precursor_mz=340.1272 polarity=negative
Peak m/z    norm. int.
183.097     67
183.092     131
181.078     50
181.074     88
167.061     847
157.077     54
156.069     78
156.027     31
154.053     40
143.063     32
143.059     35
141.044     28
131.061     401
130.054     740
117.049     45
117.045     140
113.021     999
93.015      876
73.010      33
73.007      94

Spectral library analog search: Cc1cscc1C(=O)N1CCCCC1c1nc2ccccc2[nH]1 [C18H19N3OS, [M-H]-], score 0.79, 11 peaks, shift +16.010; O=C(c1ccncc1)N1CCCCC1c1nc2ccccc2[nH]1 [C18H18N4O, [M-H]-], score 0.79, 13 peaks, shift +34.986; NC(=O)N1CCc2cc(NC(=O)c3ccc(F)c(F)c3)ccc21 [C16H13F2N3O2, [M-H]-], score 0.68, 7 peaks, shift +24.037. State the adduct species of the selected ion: [M-H]-. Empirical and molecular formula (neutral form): C19H17F2N3O. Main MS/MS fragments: 167.061 C11H7N2-, 113.021 C6H3F2-, 93.015 C6H2F-. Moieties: amide, benzene ring, piperidine, imidazole, aryl fluoride. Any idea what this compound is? 2-[1-(3,4-difluorobenzoyl)piperidin-2-yl]-1H-1,3-benzodiazole. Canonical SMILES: O=C(c1ccc(F)c(F)c1)N1CCCCC1c1nc2ccccc2[nH]1. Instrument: Bruker timsTOF Pro 2. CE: 60 eV. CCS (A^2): 180.0.
